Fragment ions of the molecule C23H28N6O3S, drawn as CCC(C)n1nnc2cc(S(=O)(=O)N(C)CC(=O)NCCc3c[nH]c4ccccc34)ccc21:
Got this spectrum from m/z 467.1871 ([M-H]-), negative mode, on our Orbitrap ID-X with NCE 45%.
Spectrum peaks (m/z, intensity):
238.066, 100 C10H12N3O2S- / 118.041, 33 C6H4N3- / 210.059, 8 / 260.152, 6 / 411.126, 6 / 146.097, 5 C10H12N- / 63.962, 4 O2S- / 267.092, 3 C11H15N4O2S- / 232.145, 2 C13H18N3O-
